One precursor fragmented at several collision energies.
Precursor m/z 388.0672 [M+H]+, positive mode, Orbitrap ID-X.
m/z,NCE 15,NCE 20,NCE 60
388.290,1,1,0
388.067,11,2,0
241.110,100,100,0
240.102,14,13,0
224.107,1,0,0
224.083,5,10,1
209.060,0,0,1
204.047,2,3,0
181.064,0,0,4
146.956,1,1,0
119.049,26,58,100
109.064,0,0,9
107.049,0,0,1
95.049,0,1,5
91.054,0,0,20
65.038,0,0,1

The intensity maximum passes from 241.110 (C15H15NO2+) at low energy to 119.049 (C8H7O+) at high energy.
{"formula": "C19H17NO4S2", "name": "N-(4-methoxyphenyl)-N-(2-methylbenzoyl)-2-thiophenesulfonamide", "smiles": "COc1ccc(N(C(=O)c2ccccc2C)S(=O)(=O)c2cccs2)cc1"}
